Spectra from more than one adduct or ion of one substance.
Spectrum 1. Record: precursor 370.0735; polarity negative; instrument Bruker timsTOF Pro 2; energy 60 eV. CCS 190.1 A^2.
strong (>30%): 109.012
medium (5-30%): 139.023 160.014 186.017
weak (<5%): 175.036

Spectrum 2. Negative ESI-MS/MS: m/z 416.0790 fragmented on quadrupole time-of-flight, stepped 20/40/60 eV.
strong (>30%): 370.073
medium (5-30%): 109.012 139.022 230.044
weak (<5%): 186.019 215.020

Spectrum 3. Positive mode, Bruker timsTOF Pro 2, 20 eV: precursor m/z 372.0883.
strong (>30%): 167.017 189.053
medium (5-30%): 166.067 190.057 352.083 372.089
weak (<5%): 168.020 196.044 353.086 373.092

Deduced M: 371.0808 from 370.0735 as [M-H]-, 371.0808 from 416.0790 as [M+HCOO]-, 371.0810 from 372.0883 as [M+H]+.
Suggest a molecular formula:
C17H16F3NO3S
Which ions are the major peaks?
from the [M+HCOO]- precursor, 370.073 C17H15F3NO3S-, 230.044 C10H7F3NO2-, 139.022 C7H7OS-, 109.012 C6H5S-
Enter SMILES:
COc1ccc(CNC(=O)c2cc3c(s2)CCOC3)c(C(F)(F)F)c1
